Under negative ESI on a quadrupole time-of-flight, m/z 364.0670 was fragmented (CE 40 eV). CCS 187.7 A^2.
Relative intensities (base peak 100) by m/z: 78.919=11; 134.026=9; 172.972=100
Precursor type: [M-H]-. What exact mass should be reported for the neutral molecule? 365.0739. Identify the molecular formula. C16H20BrN3O2. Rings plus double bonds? 8. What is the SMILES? COc1ccc(NC(=O)CC(C)n2nc(C)c(Br)c2C)cc1.
